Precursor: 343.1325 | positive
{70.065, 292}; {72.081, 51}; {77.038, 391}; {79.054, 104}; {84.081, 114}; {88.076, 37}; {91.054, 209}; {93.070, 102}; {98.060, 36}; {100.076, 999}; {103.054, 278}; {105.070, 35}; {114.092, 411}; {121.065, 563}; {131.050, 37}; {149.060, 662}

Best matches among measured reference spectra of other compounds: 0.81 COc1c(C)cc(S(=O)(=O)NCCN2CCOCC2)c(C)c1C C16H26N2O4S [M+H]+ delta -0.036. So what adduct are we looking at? [M+H]+. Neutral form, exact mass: 342.1249. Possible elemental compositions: C15H22N2O5S (+0.8 ppm), C14H25Cl2FN2O2 (-7.3 ppm), C14H23N4O2PS (-7.9 ppm); 74 CHNOPSFCl formulas within 10 ppm. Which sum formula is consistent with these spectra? C15H22N2O5S. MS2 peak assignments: 149.060 C9H9O2+; 121.065 C8H9O+; 114.092 C6H12NO+; 103.054 C8H7+; 100.076 C5H10NO+; 91.054 C7H7+; 77.038 C6H5+; 70.065 C4H8N+. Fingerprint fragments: 100.076 = methylene-morpholinium; 77.038 = phenyl. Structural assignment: Cc1cc(C(=O)O)cc(S(=O)(=O)NCCN2CCOCC2)c1C. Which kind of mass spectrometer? Bruker timsTOF Pro 2. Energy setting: 60 eV. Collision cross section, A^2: 176.2.
